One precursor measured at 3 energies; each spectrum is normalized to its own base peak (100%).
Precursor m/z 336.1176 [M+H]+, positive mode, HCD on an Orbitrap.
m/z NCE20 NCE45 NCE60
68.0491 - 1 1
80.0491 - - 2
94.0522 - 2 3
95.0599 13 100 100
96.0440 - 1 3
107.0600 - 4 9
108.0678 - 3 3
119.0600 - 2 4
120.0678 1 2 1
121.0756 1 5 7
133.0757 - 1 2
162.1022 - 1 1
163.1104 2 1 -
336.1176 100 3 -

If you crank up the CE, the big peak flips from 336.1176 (C16H19FN3O2S+) to 95.0599 (C5H7N2+).
- Fragment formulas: 95.0599 C5H7N2+
- Which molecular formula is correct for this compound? C16H18FN3O2S
- Give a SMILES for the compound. Cc1cc(S(=O)(=O)N2CCN(c3ccccn3)CC2)ccc1F
